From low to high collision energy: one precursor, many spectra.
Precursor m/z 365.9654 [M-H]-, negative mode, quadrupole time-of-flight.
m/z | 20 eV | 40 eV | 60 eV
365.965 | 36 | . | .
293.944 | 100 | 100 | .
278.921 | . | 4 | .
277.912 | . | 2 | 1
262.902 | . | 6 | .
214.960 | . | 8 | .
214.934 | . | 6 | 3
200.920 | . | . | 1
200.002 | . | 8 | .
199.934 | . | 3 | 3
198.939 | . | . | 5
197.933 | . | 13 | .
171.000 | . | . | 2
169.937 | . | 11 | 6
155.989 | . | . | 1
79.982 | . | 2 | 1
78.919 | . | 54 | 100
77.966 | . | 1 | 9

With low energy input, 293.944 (C8H9BrNO4S-) is the prominent product ion; with high energy input, 78.919 (Br-) is.
Formula: C11H14BrNO6S
Smiles: C(CC(=O)O)NS(=O)(=O)c1cc(OC)c(Br)cc1OC
Name: 3-(4-bromo-2,5-dimethoxybenzenesulfonamido)propanoic acid
